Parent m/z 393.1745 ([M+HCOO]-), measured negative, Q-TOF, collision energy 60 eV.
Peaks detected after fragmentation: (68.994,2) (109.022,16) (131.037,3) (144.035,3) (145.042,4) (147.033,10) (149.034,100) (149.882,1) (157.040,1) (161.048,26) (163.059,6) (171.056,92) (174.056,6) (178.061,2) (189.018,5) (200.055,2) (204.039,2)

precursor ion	C16H24F3N4O4-
fragments	149.034 C5H4F3N2-
formula	C15H23F3N4O2
rdbe	5
smiles	Cn1cc(CNC(=O)NC2CC(C)(C)OC2(C)C)c(C(F)(F)F)n1
